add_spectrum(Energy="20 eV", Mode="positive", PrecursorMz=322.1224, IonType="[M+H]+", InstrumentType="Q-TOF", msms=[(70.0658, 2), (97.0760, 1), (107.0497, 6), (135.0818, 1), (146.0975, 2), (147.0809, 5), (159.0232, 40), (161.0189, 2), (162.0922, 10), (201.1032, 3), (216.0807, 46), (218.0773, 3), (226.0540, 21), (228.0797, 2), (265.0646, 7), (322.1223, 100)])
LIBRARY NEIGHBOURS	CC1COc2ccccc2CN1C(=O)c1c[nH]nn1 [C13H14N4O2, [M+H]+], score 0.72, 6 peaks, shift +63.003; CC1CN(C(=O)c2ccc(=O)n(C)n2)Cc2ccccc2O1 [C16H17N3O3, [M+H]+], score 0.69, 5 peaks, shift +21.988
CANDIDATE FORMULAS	C10H22F2NO6P (-0.5 ppm), C15H19N3O3S (+1.3 ppm), C9H22Cl2FN5O2 (+5.2 ppm); 50 CHNOPSFCl formulas within 10 ppm
FORMULA	C15H19N3O3S
FRAGMENTS	265.0646 C12H13N2O3S+, 226.0540 C10H12NO3S+, 216.0807 C8H14N3O2S+, 162.0922 C10H12NO+, 107.0497 C7H7O+
SMILES	C1C(C)Oc2ccccc2CN1S(=O)(=O)c1cnn(C)c1C
